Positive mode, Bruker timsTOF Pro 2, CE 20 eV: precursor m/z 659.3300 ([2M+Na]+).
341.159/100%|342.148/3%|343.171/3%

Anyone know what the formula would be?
C16H22N4O3
Q: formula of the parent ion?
C32H44N8NaO6+
